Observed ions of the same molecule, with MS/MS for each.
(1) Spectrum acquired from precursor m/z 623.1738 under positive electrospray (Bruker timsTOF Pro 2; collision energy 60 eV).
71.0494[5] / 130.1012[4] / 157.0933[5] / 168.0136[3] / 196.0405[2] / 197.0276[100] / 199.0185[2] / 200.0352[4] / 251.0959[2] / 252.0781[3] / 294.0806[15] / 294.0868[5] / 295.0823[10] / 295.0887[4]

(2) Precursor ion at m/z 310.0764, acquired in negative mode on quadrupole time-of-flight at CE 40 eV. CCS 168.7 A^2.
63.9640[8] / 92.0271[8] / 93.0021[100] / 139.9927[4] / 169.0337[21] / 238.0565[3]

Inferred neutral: 311.0833 from 623.1738 as [2M+H]+; 311.0837 from 310.0764 as [M-H]-
Which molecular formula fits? C14H17NO5S
Determine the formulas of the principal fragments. from the [M-H]- precursor, 169.0337 C8H9O2S-; 139.9927 C6H4O2S-; 93.0021 C2H5O2S-; 63.9640 O2S-
Inferred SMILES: CCS(=O)(=O)c1cccc(C(=O)NC2CC(C(=O)O)C2)c1
